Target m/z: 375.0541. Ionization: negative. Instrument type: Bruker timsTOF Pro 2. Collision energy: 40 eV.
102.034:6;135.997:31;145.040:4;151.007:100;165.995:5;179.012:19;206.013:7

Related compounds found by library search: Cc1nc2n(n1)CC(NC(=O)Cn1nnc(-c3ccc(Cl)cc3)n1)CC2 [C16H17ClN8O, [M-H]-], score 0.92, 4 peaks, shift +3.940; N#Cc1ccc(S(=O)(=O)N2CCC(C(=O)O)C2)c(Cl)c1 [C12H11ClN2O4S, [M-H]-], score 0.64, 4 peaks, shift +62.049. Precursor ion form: [M-H]-. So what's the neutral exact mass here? 376.0606. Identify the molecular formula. C16H14Cl2N6O. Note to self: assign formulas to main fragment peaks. 179.012 C7H4ClN4-, 151.007 C7H4ClN2-, 135.997 C7H3ClN-. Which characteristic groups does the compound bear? amide; benzene ring; pyridine; aryl chloride. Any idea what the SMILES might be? CC(NC(=O)Cn1nnc(-c2ccc(Cl)cc2)n1)c1ccc(Cl)cn1.
